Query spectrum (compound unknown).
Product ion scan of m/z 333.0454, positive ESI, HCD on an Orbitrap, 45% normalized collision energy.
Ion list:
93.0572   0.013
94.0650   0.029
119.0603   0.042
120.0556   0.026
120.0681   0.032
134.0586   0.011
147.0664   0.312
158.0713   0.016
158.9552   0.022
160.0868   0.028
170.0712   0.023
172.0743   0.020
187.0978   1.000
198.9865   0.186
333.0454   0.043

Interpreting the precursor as [M+H]+ gives M = 333.0454 - 1.0073, i.e. 332.0381 Da.
The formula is C13H13BrN6 (-1.2 ppm, RDBE 10).
With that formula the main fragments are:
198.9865 C7H8BrN2+, loss of C6H6N4
187.0978 C10H11N4+, loss of C3H3BrN2
147.0664 C7H7N4+, loss of C6H7BrN2
120.0681 C7H8N2+, loss of C6H6BrN4
119.0603 C7H7N2+, loss of C6H7BrN4
Fragment-to-structure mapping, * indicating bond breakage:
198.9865 *CC(C*)Cn1cc(Br)cn1
187.0978 *CC1CN(c2nccn3nccc23)C1
Match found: C13H13BrN6 / Brc1cnn(CC2CN(c3nccn4nccc34)C2)c1
